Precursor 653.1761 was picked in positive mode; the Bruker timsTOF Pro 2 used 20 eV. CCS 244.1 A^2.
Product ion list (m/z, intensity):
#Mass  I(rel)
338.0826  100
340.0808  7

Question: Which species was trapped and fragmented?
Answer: [2M+Na]+
Question: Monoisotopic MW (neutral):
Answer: 315.0929
Question: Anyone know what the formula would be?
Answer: C17H17NO3S
Question: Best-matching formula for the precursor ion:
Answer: C34H34N2NaO6S2+
